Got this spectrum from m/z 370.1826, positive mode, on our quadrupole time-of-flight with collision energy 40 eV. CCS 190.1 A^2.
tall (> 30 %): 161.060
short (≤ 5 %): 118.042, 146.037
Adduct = [M+H]+
Neutral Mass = 369.1740
Formula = C22H24FNO3
Smiles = COc1ccc2oc(CN3CCC(CO)(Cc4ccc(F)cc4)C3)cc2c1
